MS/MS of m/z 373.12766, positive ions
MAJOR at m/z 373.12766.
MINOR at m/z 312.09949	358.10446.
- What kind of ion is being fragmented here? [M+H]+
- Formulas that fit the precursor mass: C20H20O7 (-1.4 ppm), C13H17FN6O6 (+2.7 ppm), C10H22Cl2N8O3 (+3.2 ppm), C11H19F3N6O3S (+3.3 ppm); 63 CHNOPSFCl formulas within 5 ppm
- What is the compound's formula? C20H20O7
- SMILES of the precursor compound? COc1cc(OC)c2c(=O)cc(-c3cc(OC)c(OC)c(OC)c3)oc2c1
- Compound: 5,7,3',4',5'-Pentamethoxyflavone
- Organism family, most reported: Rutaceae
- Instrument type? Orbitrap ID-X
- Which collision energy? 20% (normalized)
